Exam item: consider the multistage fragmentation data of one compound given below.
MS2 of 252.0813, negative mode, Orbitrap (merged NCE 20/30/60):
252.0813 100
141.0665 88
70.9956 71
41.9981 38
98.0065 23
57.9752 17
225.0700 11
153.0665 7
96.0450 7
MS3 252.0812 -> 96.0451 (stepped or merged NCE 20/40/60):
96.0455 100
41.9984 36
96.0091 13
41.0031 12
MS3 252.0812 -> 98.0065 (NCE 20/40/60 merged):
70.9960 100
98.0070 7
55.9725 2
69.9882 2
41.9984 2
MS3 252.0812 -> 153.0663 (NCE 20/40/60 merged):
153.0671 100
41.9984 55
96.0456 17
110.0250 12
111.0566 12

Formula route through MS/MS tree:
C11H14N3O2S- -(C6H8N2OS)-> C5H6NO-
C11H14N3O2S- -(C7H10N2O2)-> C4H4NS-
C11H14N3O2S- -(C4H5NS)-> C7H9N2O2-
Precursor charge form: [M-H]-. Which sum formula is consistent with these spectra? C11H15N3O2S. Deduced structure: Cc1ncsc1CNC(=O)C1CCNC(=O)C1.
